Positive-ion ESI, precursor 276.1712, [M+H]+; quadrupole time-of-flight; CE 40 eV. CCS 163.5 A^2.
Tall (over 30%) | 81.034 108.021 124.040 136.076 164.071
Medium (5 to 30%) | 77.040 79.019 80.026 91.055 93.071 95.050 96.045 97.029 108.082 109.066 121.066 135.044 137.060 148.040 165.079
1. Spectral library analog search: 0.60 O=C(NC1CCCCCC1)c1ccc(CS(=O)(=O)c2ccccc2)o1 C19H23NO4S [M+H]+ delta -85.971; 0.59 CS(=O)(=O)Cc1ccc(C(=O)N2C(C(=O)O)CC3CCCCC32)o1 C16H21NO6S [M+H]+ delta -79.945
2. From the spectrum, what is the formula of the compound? C15H21N3O2
3. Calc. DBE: 7
4. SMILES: CCC(CC#N)NC(=O)c1ccc(CN2CCCC2)o1
